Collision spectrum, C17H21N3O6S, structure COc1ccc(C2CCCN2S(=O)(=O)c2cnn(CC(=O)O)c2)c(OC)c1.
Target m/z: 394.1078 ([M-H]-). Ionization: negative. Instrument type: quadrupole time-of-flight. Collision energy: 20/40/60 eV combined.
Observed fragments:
81.045	188	C4H5N2-
142.992	174	C4H3N2O2S-
145.007	999	C4H5N2O2S-
158.003	120	C4H4N3O2S-
318.091	112	C15H16N3O3S-
350.117	311	C16H20N3O4S-
394.107	531	C17H20N3O6S-
